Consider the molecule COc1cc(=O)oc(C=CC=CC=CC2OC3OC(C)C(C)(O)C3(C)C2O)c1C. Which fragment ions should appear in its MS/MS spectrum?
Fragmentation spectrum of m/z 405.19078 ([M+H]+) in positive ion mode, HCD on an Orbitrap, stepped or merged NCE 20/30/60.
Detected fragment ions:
+++ (over 30%): m/z 405.19168 [C22H29O7+], 259.09668 [C15H15O4+], 231.10207 [C14H15O3+], 83.04893 [C5H7O+], 139.03907 [C7H7O3+]
++ (5 to 30%): m/z 277.10780 [C15H17O5+], 299.12844 [C18H19O4+], 91.05402 [C7H7+], 111.08042 [C7H11O+], 128.06184 [C10H8+], 317.13905 [C18H21O5+], 217.08637 [C13H13O3+]
